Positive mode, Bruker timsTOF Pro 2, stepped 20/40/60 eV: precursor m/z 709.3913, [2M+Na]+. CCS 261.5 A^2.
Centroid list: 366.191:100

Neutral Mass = 343.2008
Formula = C18H25N5O2
Fragments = 366.191 C18H25N5NaO2+
